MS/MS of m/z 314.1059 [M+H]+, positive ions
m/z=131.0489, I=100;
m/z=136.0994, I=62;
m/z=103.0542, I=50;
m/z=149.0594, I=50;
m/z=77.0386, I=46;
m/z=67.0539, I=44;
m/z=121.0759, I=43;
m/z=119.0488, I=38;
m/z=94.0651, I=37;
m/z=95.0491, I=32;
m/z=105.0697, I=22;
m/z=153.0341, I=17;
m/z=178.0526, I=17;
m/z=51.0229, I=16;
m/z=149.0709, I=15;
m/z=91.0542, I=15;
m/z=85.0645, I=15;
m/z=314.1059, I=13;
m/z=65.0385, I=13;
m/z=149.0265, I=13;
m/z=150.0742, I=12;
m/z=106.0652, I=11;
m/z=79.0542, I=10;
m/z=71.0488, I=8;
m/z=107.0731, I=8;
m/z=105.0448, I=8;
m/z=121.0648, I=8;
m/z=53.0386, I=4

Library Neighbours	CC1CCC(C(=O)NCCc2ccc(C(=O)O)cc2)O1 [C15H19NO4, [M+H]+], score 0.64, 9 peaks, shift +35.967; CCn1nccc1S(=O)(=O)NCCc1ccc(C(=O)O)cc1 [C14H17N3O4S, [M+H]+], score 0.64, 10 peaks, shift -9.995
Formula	C14H19NO5S
Precursor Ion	C14H20NO5S+
Diagnostic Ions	91.0542 = benzyl/tropylium; 77.0386 = phenyl
Smiles	O=C(O)c1ccc(CCNS(=O)(=O)CC2CCCO2)cc1
Instrument	Orbitrap ID-X, MSn scans merged into one pseudo-MS2
Collision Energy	stepped or merged NCE 20/30/40/60
